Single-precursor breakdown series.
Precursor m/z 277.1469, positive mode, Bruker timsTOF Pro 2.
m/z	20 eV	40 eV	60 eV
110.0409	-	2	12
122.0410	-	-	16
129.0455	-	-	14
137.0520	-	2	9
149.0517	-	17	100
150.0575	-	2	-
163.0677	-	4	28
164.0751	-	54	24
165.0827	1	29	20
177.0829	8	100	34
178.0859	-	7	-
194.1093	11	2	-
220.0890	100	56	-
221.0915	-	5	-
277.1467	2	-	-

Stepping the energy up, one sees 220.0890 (C11H11FN3O+) lose its lead to 149.0517 (C8H6FN2+).
Fragmented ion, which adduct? [M+H]+
Q: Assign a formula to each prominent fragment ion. 220.0890 C11H11FN3O+, 194.1093 C10H13FN3+, 177.0829 C10H10FN2+, 165.0827 C9H10FN2+, 164.0751 C9H9FN2+, 163.0677 C9H8FN2+, 149.0517 C8H6FN2+
Give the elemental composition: C14H17FN4O
Molecular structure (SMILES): Cn1c(CCNC(=O)NC2CC2)nc2c(F)cccc21
